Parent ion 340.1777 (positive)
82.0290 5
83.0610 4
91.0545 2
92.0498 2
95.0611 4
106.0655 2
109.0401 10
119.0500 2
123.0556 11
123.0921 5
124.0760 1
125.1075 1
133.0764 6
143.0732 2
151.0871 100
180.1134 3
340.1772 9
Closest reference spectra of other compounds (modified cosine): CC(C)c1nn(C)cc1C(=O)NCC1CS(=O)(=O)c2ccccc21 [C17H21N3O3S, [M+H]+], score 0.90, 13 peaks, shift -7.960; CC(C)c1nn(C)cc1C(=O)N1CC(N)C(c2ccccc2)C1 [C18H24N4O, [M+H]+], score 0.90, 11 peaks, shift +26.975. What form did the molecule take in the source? [M+H]+. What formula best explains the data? C18H21N5O2. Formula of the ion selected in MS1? C18H22N5O2+. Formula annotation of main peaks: 151.0871 C8H11N2O+, 133.0764 C8H9N2+, 123.0921 C7H11N2+, 123.0556 C6H7N2O+, 109.0401 C5H5N2O+. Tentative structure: Cc1ccccc1-c1nc(CNC(=O)c2cn(C)nc2C(C)C)no1. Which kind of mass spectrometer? Bruker timsTOF Pro 2. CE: stepped 20/40/60 eV. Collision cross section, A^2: 195.6.
